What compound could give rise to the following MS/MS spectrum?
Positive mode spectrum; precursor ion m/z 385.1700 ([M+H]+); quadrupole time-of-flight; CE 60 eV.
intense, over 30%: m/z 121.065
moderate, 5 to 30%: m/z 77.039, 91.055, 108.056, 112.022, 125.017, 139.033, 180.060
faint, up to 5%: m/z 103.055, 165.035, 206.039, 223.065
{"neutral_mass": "384.1620", "precursor_ion": "C20H25N4O2S+", "fragments": "180.060 C8H10N3S+; 125.017 C5H5N2S+; 121.065 C8H9O+", "diagnostic_ions": "91.055 = benzyl/tropylium, 77.039 = phenyl", "formula": "C20H24N4O2S", "rdbe": "11", "groups": "amide; benzene ring; pyrazole; thiazole", "smiles": "CCCOc1ccc(CNC(=O)c2sc(-c3cnn(C)c3)nc2C)c(C)c1"}
